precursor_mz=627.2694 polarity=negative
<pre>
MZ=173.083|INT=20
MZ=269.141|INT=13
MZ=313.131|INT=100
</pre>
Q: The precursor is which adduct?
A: [2M-H]-
Q: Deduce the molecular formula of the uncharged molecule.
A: C16H18N4O3
Q: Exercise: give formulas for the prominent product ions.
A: 313.131 C16H17N4O3-, 269.141 C15H17N4O-, 173.083 C9H9N4-
Q: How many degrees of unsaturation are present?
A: 10
Q: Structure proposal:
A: Cc1n[nH]c(-c2ccc(NC(=O)C3CCC(C(=O)O)C3)cc2)n1
Q: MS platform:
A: Bruker timsTOF Pro 2
Q: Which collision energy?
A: 20/40/60 eV combined
Q: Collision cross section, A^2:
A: 252.4
